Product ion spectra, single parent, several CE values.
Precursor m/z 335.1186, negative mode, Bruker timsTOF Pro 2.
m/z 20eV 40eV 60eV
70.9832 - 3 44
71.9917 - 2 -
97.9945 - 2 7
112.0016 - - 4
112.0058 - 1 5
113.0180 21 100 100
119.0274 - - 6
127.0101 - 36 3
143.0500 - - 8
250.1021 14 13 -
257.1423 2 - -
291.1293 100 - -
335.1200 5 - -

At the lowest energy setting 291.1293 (C14H19N4OS-) is the base peak; at the highest, 113.0180 (C4H5N2S-) is.
ADDUCT	[M-H]-
FORMULA	C15H20N4O3S
SMILES	Cc1nn(C)c(C)c1CC(C)C(=O)NCc1nc(C(=O)O)cs1
